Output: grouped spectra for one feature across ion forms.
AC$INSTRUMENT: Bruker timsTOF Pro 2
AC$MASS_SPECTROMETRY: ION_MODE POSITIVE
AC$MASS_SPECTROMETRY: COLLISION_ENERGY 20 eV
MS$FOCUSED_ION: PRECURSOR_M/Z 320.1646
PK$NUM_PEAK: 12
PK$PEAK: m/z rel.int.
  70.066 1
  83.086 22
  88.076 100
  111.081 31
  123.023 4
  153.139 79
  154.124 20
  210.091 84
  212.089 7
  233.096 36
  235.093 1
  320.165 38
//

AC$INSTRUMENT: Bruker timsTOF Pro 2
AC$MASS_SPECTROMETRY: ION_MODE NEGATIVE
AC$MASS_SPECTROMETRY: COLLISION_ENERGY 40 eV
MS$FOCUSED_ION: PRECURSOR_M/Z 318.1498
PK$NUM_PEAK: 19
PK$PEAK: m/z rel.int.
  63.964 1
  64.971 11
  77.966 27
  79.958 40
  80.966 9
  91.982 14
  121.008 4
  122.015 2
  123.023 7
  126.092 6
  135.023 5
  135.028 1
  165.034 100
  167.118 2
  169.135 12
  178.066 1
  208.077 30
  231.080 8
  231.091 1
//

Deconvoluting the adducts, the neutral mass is 319.1573 from 320.1646 as [M+H]+; 319.1571 from 318.1498 as [M-H]-.
formula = C13H25N3O4S
fragments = from the [M-H]- precursor, 208.077 C6H14N3O3S-, 169.135 C9H17N2O-, 91.982 CH2NO2S-, 79.958 O3S-, 77.966 NO2S-
smiles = O=C(CC1CCCC1)NCCNS(=O)(=O)N1CCOCC1
